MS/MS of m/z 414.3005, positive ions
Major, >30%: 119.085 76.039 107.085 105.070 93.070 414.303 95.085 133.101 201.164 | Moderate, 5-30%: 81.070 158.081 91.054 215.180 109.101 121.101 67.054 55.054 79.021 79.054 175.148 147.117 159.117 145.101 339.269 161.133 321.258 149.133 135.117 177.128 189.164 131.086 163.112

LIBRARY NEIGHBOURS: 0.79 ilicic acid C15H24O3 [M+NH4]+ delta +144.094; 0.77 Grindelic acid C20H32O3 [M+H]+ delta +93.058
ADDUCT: [M+H-2H2O]+
NEUTRAL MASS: 449.3141
CANDIDATE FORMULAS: C26H43NO5 (+0.5 ppm), C24H45F2NO2S (+1.0 ppm), C19H43N7O3S (-1.0 ppm), C24H48FNOS2 (-4.0 ppm); 14 CHNOPSFCl formulas within 5 ppm
FORMULA: C26H43NO5
PRECURSOR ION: C26H40NO3+
NP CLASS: Terpenoids; Steroids
SMILES: CC(CCC(=O)NCC(=O)O)C1CCC2C3C(O)CC4CC(O)CCC4(C)C3CCC12C
REPORTED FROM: Homo sapiens
INSTRUMENT: Orbitrap ID-X
COLLISION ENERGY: merged NCE 20/30/60
